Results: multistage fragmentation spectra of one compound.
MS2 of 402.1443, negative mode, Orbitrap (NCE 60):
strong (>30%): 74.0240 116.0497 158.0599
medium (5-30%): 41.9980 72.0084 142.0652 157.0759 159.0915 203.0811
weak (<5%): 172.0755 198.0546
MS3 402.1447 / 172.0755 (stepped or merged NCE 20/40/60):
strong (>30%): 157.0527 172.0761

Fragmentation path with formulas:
C23H20N3O4-, minus C12H10N2O3 gives C11H10NO-
Question: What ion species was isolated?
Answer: [M-H]-
Question: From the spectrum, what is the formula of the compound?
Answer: C23H21N3O4
Question: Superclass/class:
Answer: Organic acids and derivatives > Carboxylic acids and derivatives
Question: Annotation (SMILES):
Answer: Cc1cc(=O)n(CC(=O)NC(Cc2c[nH]c3ccccc23)C(=O)O)c2ccccc12
